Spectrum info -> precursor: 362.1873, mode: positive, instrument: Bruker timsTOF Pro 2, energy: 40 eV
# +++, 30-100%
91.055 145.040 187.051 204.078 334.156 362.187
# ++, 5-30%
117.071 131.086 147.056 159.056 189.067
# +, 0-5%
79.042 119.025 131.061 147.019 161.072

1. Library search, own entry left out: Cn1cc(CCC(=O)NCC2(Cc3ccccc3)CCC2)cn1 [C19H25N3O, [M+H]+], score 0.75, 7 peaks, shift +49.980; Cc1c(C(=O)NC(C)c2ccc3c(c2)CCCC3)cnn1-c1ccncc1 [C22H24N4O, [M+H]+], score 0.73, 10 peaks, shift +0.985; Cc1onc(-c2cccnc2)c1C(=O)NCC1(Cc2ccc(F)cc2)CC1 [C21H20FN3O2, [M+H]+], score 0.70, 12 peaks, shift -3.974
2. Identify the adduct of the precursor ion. [M+H]+
3. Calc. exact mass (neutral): 361.1790
4. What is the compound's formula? C22H23N3O2
5. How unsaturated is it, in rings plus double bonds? 13
6. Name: N-[(1-benzylcyclobutyl)methyl]-5-methyl-3-(pyridin-3-yl)-1,2-oxazole-4-carboxamide
7. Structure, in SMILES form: c1ccc(CC2(CNC(=O)c3c(-c4cccnc4)noc3C)CCC2)cc1
